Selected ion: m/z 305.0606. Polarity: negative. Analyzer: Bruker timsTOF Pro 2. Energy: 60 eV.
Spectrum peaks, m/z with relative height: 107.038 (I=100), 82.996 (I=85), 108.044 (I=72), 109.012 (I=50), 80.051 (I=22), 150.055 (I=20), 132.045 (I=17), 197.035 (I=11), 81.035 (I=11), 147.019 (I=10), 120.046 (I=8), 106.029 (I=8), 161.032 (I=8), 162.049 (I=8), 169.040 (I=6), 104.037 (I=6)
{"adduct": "[M-H]-", "neutral_mass": "306.0674", "precursor_ion": "C14H13N2O4S-", "fragments": "108.044 C6H6NO-, 107.038 C6H5NO-, 82.996 C4H3S-", "formula": "C14H14N2O4S", "rdbe": "9", "groups": "carboxylic acid; amide; pyridine; thiophene", "smiles": "Cn1cc(C(=O)NC(CC(=O)O)c2cccs2)ccc1=O"}
